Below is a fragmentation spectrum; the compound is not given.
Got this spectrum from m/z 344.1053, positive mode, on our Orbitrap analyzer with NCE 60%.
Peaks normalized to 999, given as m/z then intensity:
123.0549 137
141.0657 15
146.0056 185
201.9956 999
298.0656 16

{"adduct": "[M+H]+", "neutral_mass": "343.0991", "precursor_ion": "C17H18N3O3S+", "fragments": "201.9956 C10H4NO2S+, 146.0056 C8H4NS+, 123.0549 C6H7N2O+", "formula": "C17H17N3O3S", "rdbe": "11", "groups": "ester; amide; benzene ring; thiophene; pyrazole", "smiles": "CCOC(=O)c1c(NC(=O)c2c(C)cnn2C)sc2ccccc12"}
